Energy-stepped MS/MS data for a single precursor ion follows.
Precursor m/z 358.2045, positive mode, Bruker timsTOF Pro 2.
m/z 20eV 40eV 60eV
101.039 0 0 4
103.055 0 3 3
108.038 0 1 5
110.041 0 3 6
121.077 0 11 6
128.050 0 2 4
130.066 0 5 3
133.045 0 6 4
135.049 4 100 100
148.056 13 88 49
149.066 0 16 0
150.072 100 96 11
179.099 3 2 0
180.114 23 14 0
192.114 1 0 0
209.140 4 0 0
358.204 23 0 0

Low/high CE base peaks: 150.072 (C9H9FN+) / 135.049 (C8H6FN+).
adduct: [M+H]+
fragments: 180.114 C9H14N3O+, 150.072 C9H9FN+, 149.066 C9H8FN+, 148.056 C9H7FN+, 135.049 C8H6FN+
formula: C19H24FN5O
smiles: CN1C(=O)CC(CNC(c2cncc(F)c2)C2CC2)C1c1cnn(C)c1
